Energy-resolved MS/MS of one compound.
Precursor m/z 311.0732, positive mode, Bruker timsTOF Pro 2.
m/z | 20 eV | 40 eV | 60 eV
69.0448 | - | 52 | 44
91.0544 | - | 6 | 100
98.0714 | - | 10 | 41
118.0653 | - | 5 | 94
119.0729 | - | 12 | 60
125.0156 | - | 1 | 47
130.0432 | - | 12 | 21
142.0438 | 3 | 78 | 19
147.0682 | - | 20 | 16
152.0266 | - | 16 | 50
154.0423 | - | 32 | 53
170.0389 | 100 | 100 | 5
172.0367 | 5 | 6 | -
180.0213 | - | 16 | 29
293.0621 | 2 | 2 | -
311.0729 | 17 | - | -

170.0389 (C6H8N3OS+) dominates at low energy and 91.0544 (C7H7+) at high energy.
adduct	[M+H]+
formula	C13H15ClN4OS
smiles	Cc1ccc(NC(=O)CSc2nnc(C)n2C)c(Cl)c1
